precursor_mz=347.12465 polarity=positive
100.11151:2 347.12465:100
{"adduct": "[M+H]+", "neutral_mass": "346.1178", "candidate_formulas": "C18H14N6O2 (-1.3 ppm), C15H20F2N2O3S (+3.2 ppm), C13H17F3N6S (-4.0 ppm), C15H15FN6O3 (-4.6 ppm), C13H22F3O5P (+4.8 ppm); 43 CHNOPSFCl formulas within 5 ppm", "formula": "C18H14N6O2", "smiles": "Cn1c(=O)c2nc(-c3ccccn3)c(-c3ccccn3)nc2n(C)c1=O", "instrument": "Orbitrap ID-X", "collision_energy": "NCE 20"}
